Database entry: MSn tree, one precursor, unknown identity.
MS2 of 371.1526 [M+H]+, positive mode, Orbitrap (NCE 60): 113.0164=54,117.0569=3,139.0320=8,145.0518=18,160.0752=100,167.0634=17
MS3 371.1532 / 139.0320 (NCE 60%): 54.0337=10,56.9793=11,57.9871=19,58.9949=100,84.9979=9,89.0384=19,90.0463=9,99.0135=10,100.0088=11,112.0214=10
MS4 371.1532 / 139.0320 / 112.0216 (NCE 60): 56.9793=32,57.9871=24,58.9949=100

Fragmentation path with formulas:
C19H23N4O2S+, minus C13H16N2O2 gives C6H7N2S+, minus CHN gives C5H6NS+
Elemental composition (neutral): C19H22N4O2S. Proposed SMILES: c12ccc(OC)cc1c(CC(=O)NC1CCN(c3nccs3)CC1)c[nH]2.
